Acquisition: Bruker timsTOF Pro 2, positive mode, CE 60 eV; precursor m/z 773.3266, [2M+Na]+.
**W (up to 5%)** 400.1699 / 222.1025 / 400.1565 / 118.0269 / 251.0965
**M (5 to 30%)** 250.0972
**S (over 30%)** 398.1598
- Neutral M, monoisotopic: 375.1695
- Elemental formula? C21H21N5O2
- Note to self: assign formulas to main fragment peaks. 398.1598 C21H21N5NaO2+, 250.0972 C15H12N3O+
- Ring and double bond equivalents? 14
- Putative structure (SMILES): Cc1cc(CN(C)C(=O)c2cc(-c3ccccc3)nc3c2c(C)nn3C)no1
